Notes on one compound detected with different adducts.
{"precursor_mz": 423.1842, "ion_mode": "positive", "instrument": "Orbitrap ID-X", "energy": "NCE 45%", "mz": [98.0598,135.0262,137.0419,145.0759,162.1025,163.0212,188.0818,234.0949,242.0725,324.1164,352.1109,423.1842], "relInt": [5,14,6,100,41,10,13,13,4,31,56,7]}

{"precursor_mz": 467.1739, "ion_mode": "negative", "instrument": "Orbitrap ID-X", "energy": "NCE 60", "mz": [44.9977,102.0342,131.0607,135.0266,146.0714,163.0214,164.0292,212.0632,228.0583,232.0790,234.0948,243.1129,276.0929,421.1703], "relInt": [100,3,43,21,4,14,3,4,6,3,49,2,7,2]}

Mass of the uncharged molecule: 422.1769 from 423.1842 as [M+H]+, 422.1757 from 467.1739 as [M+HCOO]-.
formula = C23H26N4O2S
fragments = from the [M+HCOO]- precursor, 276.0929 C14H16N2O2S-, 234.0948 C13H16NOS-, 163.0214 C9H7OS-, 135.0266 C8H7S-, 131.0607 C8H7N2-
smiles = Cn1c(CNC(=O)C2CCc3sc(C(=O)N4CCCC4)cc3C2)nc2ccccc21
